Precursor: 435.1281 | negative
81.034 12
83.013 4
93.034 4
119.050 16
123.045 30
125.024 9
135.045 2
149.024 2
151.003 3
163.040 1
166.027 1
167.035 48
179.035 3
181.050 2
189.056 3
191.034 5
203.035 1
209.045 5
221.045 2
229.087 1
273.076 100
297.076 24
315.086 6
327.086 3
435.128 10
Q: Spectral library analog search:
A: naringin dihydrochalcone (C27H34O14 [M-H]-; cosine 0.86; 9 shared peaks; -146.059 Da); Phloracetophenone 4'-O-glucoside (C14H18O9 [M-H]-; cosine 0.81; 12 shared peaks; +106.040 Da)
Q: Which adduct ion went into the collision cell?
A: [M-H]-
Q: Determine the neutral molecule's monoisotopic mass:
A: 436.1369
Q: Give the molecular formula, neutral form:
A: C21H24O10
Q: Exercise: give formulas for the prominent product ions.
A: 297.076 C17H13O5-; 273.076 C15H13O5-; 167.035 C8H7O4-; 123.045 C7H7O2-; 119.050 C8H7O-
Q: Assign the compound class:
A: Flavonoid glycosides
Q: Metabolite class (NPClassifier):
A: Shikimates and Phenylpropanoids > Flavonoids > Chalcones
Q: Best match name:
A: Trilobatin
Q: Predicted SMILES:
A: O=C(CCc1ccc(O)cc1)c1c(O)cc(OC2OC(CO)C(O)C(O)C2O)cc1O
Q: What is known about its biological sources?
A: Lithocarpus polystachyus, Lithocarpus litseifolius, Lithocarpus pachyphyllus and 2 more
Q: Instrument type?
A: Orbitrap ID-X
Q: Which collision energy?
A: NCE 15/20/30/60 merged
